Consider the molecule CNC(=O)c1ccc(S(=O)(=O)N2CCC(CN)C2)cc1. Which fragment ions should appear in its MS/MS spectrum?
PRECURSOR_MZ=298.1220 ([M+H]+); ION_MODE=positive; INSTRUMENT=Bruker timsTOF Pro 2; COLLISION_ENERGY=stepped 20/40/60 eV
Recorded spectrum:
peak_list = [(298.1225, 1.00, "C13H20N3O3S+"), (267.0807, 0.54, "C12H15N2O3S+"), (281.0962, 0.45, "C13H17N2O3S+"), (134.0608, 0.36, "C8H8NO+"), (103.0182, 0.36, "C7H3O+"), (227.0488, 0.33, "C9H11N2O3S+"), (198.0229, 0.21, "C8H8NO3S+"), (203.1191, 0.17)]
Ion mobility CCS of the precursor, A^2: 171.5
